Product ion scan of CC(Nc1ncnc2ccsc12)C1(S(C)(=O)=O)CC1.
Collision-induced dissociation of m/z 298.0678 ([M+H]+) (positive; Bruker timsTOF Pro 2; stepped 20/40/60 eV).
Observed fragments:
81.0003, 8 (CH5O2S+)
98.0058, 3 (C4H4NS+)
125.0170, 4
135.0015, 24 (C6H3N2S+)
147.0474, 4 (C6H11O2S+)
152.0282, 82 (C6H6N3S+)
154.0239, 5
298.0685, 100 (C12H16N3O2S2+)
CCS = 164.4
